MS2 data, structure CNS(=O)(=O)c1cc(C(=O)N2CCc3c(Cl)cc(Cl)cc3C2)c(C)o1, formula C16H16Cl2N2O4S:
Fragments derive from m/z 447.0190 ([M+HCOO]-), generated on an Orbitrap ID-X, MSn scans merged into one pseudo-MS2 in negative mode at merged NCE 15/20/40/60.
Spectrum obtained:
mz,intensity,formula
63.9621,21,O2S-
64.9698,37,HO2S-
83.0133,3,
93.9963,50,CH4NO2S-
206.0371,2,
306.0091,8,C15H10Cl2NO2-
401.0132,100,C16H15Cl2N2O4S-
